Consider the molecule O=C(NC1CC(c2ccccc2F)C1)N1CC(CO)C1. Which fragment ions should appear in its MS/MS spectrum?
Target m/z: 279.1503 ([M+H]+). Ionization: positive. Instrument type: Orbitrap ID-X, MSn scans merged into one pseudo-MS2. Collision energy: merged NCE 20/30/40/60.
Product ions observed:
41.038 6 (C3H5+) / 43.054 3 (C3H7+) / 57.014 5 / 58.029 4 (C2H4NO+) / 70.065 6 (C4H8N+) / 71.049 3 (C4H7O+) / 83.029 9 / 84.044 8 (C4H6NO+) / 88.075 100 (C4H10NO+) / 109.045 95 (C7H6F+) / 114.055 22 (C5H8NO2+) / 121.045 3 (C8H6F+) / 128.062 6 (C10H8+) / 129.070 10 (C10H9+) / 131.081 8 (C5H11N2O2+) / 133.045 4 (C9H6F+) / 134.052 13 (C9H7F+) / 147.060 7 (C10H8F+) / 149.076 62 (C10H10F+) / 279.150 87 (C15H20FN2O2+)
